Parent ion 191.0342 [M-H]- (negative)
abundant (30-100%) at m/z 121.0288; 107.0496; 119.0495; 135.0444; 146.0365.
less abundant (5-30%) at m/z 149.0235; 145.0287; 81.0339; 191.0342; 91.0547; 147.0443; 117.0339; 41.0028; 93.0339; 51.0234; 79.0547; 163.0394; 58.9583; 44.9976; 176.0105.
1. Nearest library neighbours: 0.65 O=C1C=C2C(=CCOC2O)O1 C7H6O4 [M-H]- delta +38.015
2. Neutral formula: C10H8O4
3. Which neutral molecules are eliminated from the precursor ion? CO (carbon monoxide) to 163.0394
4. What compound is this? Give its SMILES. Cc1cc(=O)oc2c(O)c(O)ccc12
5. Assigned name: 4-Methyldaphnetin
6. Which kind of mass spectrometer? Orbitrap ID-X
7. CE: NCE 60%
